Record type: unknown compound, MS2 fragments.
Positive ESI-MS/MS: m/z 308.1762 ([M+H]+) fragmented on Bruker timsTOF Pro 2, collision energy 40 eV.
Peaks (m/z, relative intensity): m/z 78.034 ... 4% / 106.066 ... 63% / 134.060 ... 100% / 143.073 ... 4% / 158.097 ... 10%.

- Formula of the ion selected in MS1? C19H22N3O+
- Formula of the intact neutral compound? C19H21N3O
- RDBE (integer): 11
- Give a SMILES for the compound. Cc1cccc2c(CCNC(=O)CCc3ccccn3)c[nH]c12
- Proposed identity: N-[2-(7-methyl-1H-indol-3-yl)ethyl]-3-(pyridin-2-yl)propanamide
